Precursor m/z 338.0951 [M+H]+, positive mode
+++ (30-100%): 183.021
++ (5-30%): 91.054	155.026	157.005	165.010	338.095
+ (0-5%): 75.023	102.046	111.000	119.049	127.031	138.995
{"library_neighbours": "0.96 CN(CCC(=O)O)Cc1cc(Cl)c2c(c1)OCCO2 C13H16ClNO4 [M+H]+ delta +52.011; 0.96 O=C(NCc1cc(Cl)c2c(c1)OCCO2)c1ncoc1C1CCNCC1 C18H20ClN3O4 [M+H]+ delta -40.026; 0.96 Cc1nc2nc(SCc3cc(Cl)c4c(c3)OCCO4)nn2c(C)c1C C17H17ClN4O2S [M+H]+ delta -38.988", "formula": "C17H17ClFNO3", "rdbe": "9", "smiles": "OC(CNCc1cc(Cl)c2c(c1)OCCO2)c1ccccc1F", "instrument": "Orbitrap ID-X", "collision_energy": "NCE 15/20/60 merged"}
